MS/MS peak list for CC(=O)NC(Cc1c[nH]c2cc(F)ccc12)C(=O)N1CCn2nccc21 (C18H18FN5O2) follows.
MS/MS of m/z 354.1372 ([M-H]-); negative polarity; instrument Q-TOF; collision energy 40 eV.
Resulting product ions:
big peaks | 98.025 108.057
mid-size peaks | 106.041
small peaks | 81.046
Collision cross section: 178.8
